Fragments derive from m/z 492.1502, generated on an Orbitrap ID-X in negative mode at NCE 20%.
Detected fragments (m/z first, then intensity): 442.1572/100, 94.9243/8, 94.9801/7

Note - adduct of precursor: [M+Cl]-. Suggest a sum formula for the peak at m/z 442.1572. C26H21FN3O3-. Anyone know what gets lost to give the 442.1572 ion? CH3Cl. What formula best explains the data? C27H24FN3O3. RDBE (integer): 17. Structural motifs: amide, methoxy, benzene ring, aryl fluoride. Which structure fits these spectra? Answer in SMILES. COc1cc(=O)n(-c2ccc(F)cc2)nc1C(=O)NCCC(c1ccccc1)c1ccccc1.
